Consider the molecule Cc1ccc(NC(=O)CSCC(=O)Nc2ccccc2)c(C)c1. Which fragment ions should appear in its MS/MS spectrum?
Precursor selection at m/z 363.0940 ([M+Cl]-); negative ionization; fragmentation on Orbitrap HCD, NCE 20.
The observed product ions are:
above 30% of base peak: 327.1162 | 5-30%: 164.0166,188.1110,192.0478,293.1284 | below 5%: 44.9977,92.0499
